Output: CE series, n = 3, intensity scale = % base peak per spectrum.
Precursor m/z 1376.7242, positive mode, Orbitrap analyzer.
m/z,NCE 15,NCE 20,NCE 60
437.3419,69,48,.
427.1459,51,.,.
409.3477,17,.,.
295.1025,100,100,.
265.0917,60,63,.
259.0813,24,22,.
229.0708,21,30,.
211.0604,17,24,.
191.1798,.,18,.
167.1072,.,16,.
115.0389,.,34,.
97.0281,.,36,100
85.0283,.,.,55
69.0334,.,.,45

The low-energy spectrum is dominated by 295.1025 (C11H19O9+), the high-energy spectrum by 97.0281 (C5H5O2+).
How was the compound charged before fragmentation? [M+NH4]+. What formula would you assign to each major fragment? 295.1025 C11H19O9+; 265.0917 C10H17O8+; 259.0813 C11H15O7+; 229.0708 C10H13O6+; 167.1072 C10H15O2+; 115.0389 C5H7O3+; 97.0281 C5H5O2+; 85.0283 C4H5O2+. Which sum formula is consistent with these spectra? C67H106O28. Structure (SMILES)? C=CC(C)(O)CCC=C(C)C(=O)OC1CC2(C(=O)O)CCC3(C)C(=CCC4C5(C)CCC(OC6OC(COC7OCC(O)C(O)C7O)C(O)C(OC7OCC(O)C(O)C7O)C6OC6OC(CO)C(O)C(O)C6OC6OCC(O)C(O)C6O)C(C)(C)C5CCC43C)C2CC1(C)C.
